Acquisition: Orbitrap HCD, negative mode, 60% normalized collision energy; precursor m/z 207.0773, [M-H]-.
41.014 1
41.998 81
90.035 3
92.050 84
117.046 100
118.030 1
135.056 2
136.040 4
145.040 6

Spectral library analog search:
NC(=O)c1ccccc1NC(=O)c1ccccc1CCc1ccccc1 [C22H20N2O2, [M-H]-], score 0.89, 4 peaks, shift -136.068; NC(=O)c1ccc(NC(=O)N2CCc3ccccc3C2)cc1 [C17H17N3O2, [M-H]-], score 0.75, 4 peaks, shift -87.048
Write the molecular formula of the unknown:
C10H12N2O3
Structure, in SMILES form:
CC(NC(=O)c1ccccc1N)C(=O)O
Chemical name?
Anthraniloylalanin
